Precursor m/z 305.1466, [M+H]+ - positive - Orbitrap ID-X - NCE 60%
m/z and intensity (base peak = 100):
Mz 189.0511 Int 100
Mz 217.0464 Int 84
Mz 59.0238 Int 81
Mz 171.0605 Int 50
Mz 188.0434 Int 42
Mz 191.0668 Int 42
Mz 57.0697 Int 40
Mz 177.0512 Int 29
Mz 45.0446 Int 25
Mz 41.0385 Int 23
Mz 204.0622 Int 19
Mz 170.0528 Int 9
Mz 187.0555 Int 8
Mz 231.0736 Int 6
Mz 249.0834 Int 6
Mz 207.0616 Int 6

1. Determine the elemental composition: C17H18F2N2O
2. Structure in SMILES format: CCCCNNC(=O)c1ccc(-c2cccc(F)c2F)cc1
